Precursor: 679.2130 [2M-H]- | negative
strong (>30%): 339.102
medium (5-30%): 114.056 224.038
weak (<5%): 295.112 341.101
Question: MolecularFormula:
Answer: C15H20N2O5S
Question: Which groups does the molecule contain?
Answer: carboxylic acid, amide, sulfonamide, benzene ring, pyrrolidine
Question: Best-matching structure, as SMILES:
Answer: CNS(=O)(=O)c1ccc(CCC(=O)N2CCCC2C(=O)O)cc1
Question: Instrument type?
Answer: Bruker timsTOF Pro 2
Question: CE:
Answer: 40 eV
Question: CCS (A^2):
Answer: 236.5
